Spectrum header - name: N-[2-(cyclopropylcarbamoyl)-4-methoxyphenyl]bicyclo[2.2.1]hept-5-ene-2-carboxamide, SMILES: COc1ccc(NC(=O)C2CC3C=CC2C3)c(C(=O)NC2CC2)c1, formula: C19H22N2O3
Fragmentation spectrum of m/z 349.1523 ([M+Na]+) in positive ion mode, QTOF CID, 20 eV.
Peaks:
HIGH: [283.1041]
MID: [349.1539 283.1162 284.1207 284.1118 284.1018]
